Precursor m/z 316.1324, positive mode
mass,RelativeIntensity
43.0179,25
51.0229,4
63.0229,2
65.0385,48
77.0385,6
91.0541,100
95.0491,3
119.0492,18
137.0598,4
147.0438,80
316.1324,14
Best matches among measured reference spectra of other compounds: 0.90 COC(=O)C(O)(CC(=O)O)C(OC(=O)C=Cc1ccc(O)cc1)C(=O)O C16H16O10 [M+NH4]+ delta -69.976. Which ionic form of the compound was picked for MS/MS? [M+H]+. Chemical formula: C21H17NO2. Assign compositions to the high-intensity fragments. 147.0438 C9H7O2+; 119.0492 C8H7O+; 91.0541 C7H7+; 77.0385 C6H5+; 43.0179 C2H3O+. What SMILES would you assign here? CC(=O)c1ccc(C(=O)Nc2ccccc2-c2ccccc2)cc1. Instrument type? Orbitrap ID-X, MSn scans merged into one pseudo-MS2. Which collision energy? NCE 20/30/40/60 merged.
